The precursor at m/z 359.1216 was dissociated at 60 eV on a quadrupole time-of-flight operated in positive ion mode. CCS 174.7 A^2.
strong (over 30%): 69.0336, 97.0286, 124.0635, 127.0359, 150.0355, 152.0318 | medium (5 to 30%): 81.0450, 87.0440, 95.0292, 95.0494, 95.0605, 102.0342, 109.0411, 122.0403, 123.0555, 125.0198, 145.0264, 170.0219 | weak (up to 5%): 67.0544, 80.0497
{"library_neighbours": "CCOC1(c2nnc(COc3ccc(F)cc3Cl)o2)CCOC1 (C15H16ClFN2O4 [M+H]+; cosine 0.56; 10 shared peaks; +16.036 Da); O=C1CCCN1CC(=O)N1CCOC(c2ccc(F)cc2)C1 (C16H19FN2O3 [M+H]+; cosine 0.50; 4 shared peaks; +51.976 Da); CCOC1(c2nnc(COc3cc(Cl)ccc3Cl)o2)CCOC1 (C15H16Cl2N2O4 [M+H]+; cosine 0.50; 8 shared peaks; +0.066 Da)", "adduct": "[M+H]+", "candidate_formulas": "C16H17F3N2O4 (+0.8 ppm), C16H21Cl2FN4 (+4.4 ppm), C8H18F4N4O7 (+8.8 ppm); 100 CHNOPSFCl formulas within 10 ppm", "formula": "C16H17F3N2O4", "smiles": "CCOC1(c2nnc(COc3ccccc3C(F)(F)F)o2)CCOC1", "name": "2-(3-ethoxyoxolan-3-yl)-5-{[2-(trifluoromethyl)phenoxy]methyl}-1,3,4-oxadiazole"}
